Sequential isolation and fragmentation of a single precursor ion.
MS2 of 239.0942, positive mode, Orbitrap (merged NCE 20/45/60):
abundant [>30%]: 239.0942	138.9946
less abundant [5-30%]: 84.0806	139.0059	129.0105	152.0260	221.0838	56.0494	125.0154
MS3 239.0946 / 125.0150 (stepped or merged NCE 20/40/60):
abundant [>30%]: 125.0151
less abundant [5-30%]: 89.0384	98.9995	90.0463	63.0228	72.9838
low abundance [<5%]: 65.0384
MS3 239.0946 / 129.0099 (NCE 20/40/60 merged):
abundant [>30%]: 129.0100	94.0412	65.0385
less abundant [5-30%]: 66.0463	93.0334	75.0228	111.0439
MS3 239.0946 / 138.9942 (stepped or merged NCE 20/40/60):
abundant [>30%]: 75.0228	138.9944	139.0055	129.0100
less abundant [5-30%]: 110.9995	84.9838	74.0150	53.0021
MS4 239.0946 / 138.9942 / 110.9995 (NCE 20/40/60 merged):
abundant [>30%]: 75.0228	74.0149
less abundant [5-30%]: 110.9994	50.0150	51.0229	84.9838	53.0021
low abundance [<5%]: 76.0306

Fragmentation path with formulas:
C12H16ClN2O+, minus C5H12N2 gives C7H4ClO+, minus CO gives C6H4Cl+
{"adduct": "[M+H]+", "formula": "C12H15ClN2O", "smiles": "O=C(NCC1CCNC1)c1cccc(Cl)c1"}
